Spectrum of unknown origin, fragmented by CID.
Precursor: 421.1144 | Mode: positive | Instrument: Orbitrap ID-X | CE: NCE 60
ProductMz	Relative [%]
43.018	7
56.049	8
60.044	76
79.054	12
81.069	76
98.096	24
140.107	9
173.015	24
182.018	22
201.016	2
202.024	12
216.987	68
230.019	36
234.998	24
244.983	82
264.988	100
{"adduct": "[M+H]+", "neutral_mass": "420.1075", "precursor_ion": "C21H23ClFN2O2S+", "fragments": "264.988 C13H7ClFOS+; 216.987 C12H6ClS+; 202.024 C12H7FS+; 182.018 C12H6S+; 98.096 C6H12N+; 81.069 C6H9+; 79.054 C6H7+; 60.044 C2H6NO+", "formula": "C21H22ClFN2O2S", "rdbe": "11", "groups": "amide, benzene ring, aryl fluoride, aryl chloride", "name": "2-[(4-chlorophenyl)sulfanyl]-N-(4-acetamidocyclohexyl)-6-fluorobenzamide", "smiles": "CC(=O)NC1CCC(NC(=O)c2c(F)cccc2Sc2ccc(Cl)cc2)CC1"}
